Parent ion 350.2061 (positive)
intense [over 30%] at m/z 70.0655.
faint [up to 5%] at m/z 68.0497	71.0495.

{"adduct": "[M+H]+", "formula": "C16H26F3N3O2", "fragments": "70.0655 C4H8N+", "rdbe": "4", "name": "1-{2-[4-(2,2,2-trifluoroethyl)-1,4-diazepane-1-carbonyl]pyrrolidin-1-yl}butan-1-one", "smiles": "CCCC(=O)N1CCCC1C(=O)N1CCCN(CC(F)(F)F)CC1", "instrument": "Bruker timsTOF Pro 2", "collision_energy": "60 eV", "ccs": "171.6"}
